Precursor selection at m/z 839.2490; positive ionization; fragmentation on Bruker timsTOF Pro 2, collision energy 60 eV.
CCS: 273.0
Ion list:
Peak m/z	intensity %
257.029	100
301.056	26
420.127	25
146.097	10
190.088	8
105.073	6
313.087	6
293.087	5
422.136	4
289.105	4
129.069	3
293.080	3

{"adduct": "[2M+H]+", "neutral_mass": "419.1205", "formula": "C19H16F3N5O3", "smiles": "O=C(c1cnn(-c2ccc(=O)[nH]n2)c1C(F)(F)F)N1CCOC(c2ccccc2)C1"}
